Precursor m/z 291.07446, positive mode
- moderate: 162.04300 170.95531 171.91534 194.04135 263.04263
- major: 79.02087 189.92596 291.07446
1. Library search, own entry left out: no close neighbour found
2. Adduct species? [M+Na]+
3. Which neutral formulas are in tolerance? C8H18ClN4O2P (-1.3 ppm), C15H12N2O3 (+1.7 ppm), C10H15F3N2OS (-1.8 ppm), C13H14F2N2S (+2.5 ppm), C13H17O4P (-4.5 ppm); 15 CHNOPSFCl formulas within 5 ppm
4. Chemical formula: C15H12N2O3
5. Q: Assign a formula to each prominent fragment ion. 263.04263 C13H8N2NaO3+
6. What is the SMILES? CCOC(=O)c1c[nH]c2c(ccc3cccnc32)c1=O
7. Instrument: Orbitrap ID-X
8. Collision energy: NCE 30%
